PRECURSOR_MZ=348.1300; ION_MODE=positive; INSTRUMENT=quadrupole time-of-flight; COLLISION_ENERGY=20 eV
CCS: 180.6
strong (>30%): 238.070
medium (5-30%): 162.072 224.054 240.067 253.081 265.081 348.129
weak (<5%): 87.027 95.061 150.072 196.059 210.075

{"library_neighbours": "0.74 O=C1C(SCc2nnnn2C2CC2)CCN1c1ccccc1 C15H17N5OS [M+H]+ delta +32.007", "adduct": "[M+H]+", "formula": "C16H18FN5OS", "fragments": "238.070 C12H13FNOS+; 224.054 C11H11FNOS+; 210.075 C11H13FNS+; 196.059 C10H11FNS+; 162.072 C10H9FN+", "smiles": "O=C1C(SCc2nnnn2C2CC2)CCCN1c1cccc(F)c1"}
